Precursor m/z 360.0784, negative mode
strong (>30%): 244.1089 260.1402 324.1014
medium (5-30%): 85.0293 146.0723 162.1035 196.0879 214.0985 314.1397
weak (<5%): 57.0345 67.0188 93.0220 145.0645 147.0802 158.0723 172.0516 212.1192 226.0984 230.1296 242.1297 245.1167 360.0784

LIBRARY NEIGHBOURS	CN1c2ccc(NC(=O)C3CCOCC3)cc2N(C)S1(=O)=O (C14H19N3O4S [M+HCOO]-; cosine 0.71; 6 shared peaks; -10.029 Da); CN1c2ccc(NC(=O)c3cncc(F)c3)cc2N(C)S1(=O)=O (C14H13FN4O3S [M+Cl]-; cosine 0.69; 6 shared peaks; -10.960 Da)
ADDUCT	[M+Cl]-
FORMULA	C14H19N3O4S
FRAGMENTS	324.1014 C14H18N3O4S-, 260.1402 C14H18N3O2-, 244.1089 C13H14N3O2-, 214.0985 C12H12N3O-, 196.0879 C12H10N3-, 162.1035 C9H12N3-, 85.0293 C4H5O2-, 67.0188 C4H3O-
NEUTRAL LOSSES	ClH (hydrogen chloride) to 324.1014
SMILES	Cc1cc2c(cc1NC(=O)C1CCOC1)N(C)S(=O)(=O)N2C
INSTRUMENT	Orbitrap ID-X, MSn scans merged into one pseudo-MS2
COLLISION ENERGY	stepped or merged NCE 15/20/40/60
